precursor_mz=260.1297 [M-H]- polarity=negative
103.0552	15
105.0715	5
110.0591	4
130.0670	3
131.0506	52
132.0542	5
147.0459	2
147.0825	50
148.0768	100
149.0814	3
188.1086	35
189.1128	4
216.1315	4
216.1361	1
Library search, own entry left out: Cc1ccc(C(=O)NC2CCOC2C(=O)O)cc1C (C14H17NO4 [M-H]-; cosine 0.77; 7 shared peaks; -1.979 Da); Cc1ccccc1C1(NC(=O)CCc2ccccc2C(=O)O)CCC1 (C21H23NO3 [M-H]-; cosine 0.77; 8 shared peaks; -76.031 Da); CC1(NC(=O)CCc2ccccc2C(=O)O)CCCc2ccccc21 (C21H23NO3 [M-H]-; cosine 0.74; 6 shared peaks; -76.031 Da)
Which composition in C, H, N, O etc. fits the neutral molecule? C15H19NO3
Key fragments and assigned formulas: 188.1086 C12H14NO-, 148.0768 C9H10NO-, 131.0506 C9H7O-, 130.0670 C9H8N-, 105.0715 C8H9-, 103.0552 C8H7-
Give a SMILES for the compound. CC1(NC(=O)CCc2ccc(C(=O)O)cc2)CCC1
Which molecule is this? 4-{2-[(1-methylcyclobutyl)carbamoyl]ethyl}benzoic acid
Instrument: Bruker timsTOF Pro 2
Collision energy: 40 eV
CCS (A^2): 170.2
